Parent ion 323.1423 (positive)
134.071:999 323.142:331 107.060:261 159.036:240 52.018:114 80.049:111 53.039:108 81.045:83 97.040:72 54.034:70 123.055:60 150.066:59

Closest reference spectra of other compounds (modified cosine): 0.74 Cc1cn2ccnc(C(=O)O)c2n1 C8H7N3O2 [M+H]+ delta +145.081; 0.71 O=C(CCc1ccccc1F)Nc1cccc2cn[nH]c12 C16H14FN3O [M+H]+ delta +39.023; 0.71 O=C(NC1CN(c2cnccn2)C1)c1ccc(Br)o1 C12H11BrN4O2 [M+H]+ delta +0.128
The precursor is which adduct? [M+H]+
Neutral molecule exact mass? 322.1354
Possible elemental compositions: C14H16F2N6O (-1.1 ppm), C11H22F4N2O2S (+3.8 ppm), C18H23ClO3 (+4.5 ppm); 21 CHNOPSFCl formulas within 5 ppm
Best-fit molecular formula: C14H16F2N6O
Identify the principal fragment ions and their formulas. 159.036 C6H5F2N2O+, 134.071 C7H8N3+, 107.060 C6H7N2+, 81.045 C4H5N2+, 80.049 C5H6N+, 54.034 C3H4N+, 53.039 C4H5+, 52.018 C3H2N+
Elucidated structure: CN(C(=O)c1cn(C)nc1C(F)F)C1CN(c2cnccn2)C1
Instrument: Orbitrap ID-X, MSn scans merged into one pseudo-MS2
Which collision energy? stepped or merged NCE 20/30/40/60
